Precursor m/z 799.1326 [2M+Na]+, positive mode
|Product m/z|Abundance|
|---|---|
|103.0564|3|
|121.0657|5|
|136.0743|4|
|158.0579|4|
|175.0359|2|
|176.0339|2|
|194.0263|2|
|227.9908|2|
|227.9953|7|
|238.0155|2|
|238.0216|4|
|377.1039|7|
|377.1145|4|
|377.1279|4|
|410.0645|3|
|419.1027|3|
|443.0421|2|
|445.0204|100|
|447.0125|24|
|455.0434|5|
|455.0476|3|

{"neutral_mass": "388.0729", "formula": "C18H16N2O6S", "fragments": "227.9953 C8H6NO5S+, 121.0657 C8H9O+", "rdbe": "12", "smiles": "COc1ccc(S(N)(=O)=O)cc1C(=O)OCc1ncc(-c2ccccc2)o1", "instrument": "Bruker timsTOF Pro 2", "collision_energy": "20/40/60 eV combined", "ccs": "270.2"}
